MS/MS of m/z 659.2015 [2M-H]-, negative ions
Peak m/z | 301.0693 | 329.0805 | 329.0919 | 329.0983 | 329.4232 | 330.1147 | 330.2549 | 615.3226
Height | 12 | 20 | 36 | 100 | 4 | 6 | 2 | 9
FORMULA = C17H18N2O3S
PRECURSOR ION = C34H35N4O6S2-
INSTRUMENT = Bruker timsTOF Pro 2
COLLISION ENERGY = 40 eV
CCS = 258.5
